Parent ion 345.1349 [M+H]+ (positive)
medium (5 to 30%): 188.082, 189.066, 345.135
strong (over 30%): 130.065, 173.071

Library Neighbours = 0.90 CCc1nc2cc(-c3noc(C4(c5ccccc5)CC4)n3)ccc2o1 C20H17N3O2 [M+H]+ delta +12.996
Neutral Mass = 344.1273
Candidate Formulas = C20H16N4O2 (+0.9 ppm), C12H17F5N4O2 (+1.3 ppm), C17H17FN4O3 (-2.5 ppm), C10H23ClFN6O2P (-4.8 ppm); 38 CHNOPSFCl formulas within 5 ppm
Formula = C20H16N4O2
Diagnostic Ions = 130.065 = indolylmethyl (quinolinium)
Name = 2-ETHYL-5-{5-[(1H-INDOL-3-YL)METHYL]-1,2,4-OXADIAZOL-3-YL}-1,3-BENZOXAZOLE
Smiles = CCc1nc2cc(-c3noc(Cc4c[nH]c5ccccc45)n3)ccc2o1
Instrument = Orbitrap ID-X
Collision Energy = 45% (normalized)
